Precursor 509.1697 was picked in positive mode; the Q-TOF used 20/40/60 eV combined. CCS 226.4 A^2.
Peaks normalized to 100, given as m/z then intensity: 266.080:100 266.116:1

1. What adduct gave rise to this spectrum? [2M+Na]+
2. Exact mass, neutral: 243.0895
3. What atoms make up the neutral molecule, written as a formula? C14H13NO3
4. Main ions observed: 266.080 C14H13NNaO3+
